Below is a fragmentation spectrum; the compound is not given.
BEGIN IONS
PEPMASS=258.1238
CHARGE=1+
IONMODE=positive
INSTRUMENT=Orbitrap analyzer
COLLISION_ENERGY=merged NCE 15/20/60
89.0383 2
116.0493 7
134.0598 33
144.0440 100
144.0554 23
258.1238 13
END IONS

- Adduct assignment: [M+H]+
- Give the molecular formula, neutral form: C14H15N3O2
- Tentative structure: NC(=O)C1CCN(C(=O)c2ccc3[nH]ccc3c2)C1
